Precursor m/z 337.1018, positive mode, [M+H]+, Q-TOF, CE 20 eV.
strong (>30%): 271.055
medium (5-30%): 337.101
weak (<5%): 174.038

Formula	C19H16N2O2S
Rdbe	13
Smiles	O=C1C2C3C=CC(C3)C2C(=O)N1Cc1csc(-c2ccccc2)n1
Name	(1R,2R,6S,7S)-4-[(2-phenyl-1,3-thiazol-4-yl)methyl]-4-azatricyclo[5.2.1.0,2,6]dec-8-ene-3,5-dione
